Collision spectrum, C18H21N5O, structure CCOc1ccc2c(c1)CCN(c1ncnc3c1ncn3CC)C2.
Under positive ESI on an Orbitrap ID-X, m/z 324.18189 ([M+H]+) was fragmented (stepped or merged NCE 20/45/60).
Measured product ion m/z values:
79.05418 | 5 (C6H7+); 105.06955 | 37 (C8H9+); 121.06441 | 7 (C8H9O+); 132.06805 | 6; 133.06446 | 79 (C9H9O+); 135.05363 | 10 (C5H5N5+); 136.06158 | 5 (C5H6N5+); 147.09143 | 9; 148.06150 | 44 (C6H6N5+); 161.09597 | 11 (C11H13O+); 164.09287 | 5 (C7H10N5+); 176.09294 | 46 (C8H10N5+); 324.18222 | 100 (C18H22N5O+)
